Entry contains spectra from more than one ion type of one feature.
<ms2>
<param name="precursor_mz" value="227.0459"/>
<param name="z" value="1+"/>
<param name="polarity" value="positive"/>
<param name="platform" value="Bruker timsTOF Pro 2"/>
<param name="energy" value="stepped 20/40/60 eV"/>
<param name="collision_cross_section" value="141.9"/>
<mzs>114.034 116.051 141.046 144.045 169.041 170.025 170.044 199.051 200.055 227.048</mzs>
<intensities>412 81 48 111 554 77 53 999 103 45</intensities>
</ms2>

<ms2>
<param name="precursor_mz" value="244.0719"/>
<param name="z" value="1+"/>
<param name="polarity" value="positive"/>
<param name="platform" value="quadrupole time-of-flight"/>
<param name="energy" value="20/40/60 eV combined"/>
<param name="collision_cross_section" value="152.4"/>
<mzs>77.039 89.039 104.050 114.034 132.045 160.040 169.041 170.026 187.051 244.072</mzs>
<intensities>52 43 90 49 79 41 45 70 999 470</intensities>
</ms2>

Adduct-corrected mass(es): 243.0652 from 227.0459 as [M+H-NH3]+, 243.0646 from 244.0719 as [M+H]+.
- Which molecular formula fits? C12H9N3O3
- Propose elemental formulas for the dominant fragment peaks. from the [M+H-NH3]+ precursor, 199.051 C11H7N2O2+, 170.025 C10H4NO2+, 169.041 C10H5N2O+, 141.046 C9H5N2+
- Which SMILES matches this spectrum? NC(=O)Cn1cnc2c(oc3ccccc32)c1=O
